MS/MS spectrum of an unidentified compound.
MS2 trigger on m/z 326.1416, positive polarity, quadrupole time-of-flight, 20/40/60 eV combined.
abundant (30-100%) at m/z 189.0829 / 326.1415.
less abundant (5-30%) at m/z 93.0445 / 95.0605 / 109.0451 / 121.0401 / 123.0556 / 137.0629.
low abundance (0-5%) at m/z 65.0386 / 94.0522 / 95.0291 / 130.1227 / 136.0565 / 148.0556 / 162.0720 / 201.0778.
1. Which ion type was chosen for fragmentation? [M+H]+
2. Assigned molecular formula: C17H16FN5O
3. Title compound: N-{2-[1-(4-fluorophenyl)-1H-pyrazol-3-yl]ethyl}-3-methylpyridazine-4-carboxamide
4. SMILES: Cc1nnccc1C(=O)NCCc1ccn(-c2ccc(F)cc2)n1
